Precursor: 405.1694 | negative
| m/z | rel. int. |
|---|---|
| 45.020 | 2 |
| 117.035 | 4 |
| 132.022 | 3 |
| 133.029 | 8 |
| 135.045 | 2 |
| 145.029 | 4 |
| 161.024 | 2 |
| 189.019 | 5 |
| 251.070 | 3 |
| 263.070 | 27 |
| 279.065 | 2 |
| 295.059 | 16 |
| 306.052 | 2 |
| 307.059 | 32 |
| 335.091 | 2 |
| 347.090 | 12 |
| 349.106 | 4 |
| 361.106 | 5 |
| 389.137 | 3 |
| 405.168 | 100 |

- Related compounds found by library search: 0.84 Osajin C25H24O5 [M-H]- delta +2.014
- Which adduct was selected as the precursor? [M-H]-
- Candidate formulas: C15H28Cl2N8O (+0.9 ppm), C12H24FN10O3P (+3.0 ppm), C25H26O5 (-3.3 ppm), C17H28ClFN4O4 (-4.0 ppm); 66 CHNOPSFCl formulas within 5 ppm
- Elemental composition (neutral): C25H26O5
- Precursor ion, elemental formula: C25H25O5-
- What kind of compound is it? Phenylpropanoids and polyketides > Isoflavonoids > Isoflavans
- Chemical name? 6,8-diprenylgenistein
- Predicted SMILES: CC(C)=CCc1c(O)c(CC=C(C)C)c2occ(-c3ccc(O)cc3)c(=O)c2c1O
- Natural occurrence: Millettia pachycarpa, Glycyrrhiza uralensis, Glycyrrhiza inflata, Euchresta horsfieldii and others
- MS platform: Orbitrap ID-X, MSn scans merged into one pseudo-MS2
- CE: NCE 20/40/60 merged
